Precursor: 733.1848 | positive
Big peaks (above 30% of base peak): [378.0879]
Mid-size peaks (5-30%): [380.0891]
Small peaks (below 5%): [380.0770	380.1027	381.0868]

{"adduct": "[2M+Na]+", "neutral_mass": "355.0991", "formula": "C18H17N3O3S", "rdbe": "12", "instrument": "Bruker timsTOF Pro 2", "collision_energy": "20/40/60 eV combined", "ccs": "258.2"}
